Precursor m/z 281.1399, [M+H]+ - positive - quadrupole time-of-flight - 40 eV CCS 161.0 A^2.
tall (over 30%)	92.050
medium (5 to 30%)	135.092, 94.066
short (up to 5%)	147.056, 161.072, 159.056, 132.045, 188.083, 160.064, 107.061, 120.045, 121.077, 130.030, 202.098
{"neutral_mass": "280.1324", "precursor_ion": "C16H17N4O+", "formula": "C16H16N4O", "smiles": "CN(Cc1cccnc1)Cc1nc2ccccc2c(=O)[nH]1"}
